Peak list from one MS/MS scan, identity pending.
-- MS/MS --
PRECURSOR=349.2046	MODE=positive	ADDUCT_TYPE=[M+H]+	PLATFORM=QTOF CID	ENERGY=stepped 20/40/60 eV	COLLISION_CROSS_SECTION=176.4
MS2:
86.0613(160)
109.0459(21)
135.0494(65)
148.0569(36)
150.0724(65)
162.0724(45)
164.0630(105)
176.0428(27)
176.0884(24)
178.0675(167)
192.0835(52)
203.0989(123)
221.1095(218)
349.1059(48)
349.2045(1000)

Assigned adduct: [M+H]+. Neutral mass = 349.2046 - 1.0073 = 348.1973 Da.
Considering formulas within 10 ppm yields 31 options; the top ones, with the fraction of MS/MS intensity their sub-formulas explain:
C9H27F2N8O2P +3.0 ppm, 61%
C18H25FN4O2 +3.4 ppm, 98%
C21H24N4O +6.6 ppm, 63%
C23H25FN2 -8.2 ppm, 83%
C13H28N6O3S +8.5 ppm, 71%
Flag: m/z 86.0613 has no C23H25FN2-derived formula; C18H25FN4O2 gives C4H8NO+.
Formula C18H25FN4O2 matches the most product ion signal (+3.4 ppm, 8 rings plus double bonds).
Product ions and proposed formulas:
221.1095 C12H14FN2O+, loss of C6H12N2O
203.0989 C12H12FN2+, loss of C6H14N2O2
178.0675 C10H9FNO+, loss of C8H17N3O
150.0724 C9H9FN+, loss of C9H17N3O2
86.0613 C4H8NO+, loss of C14H18FN3O
Here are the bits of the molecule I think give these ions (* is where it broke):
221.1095 *C(=O)c1cc(F)ccc1N1CCN(C)CC1
Solution: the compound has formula C18H25FN4O2 and SMILES CN1CCN(c2ccc(F)cc2C(=O)N2CCCC(C(N)=O)C2)CC1.
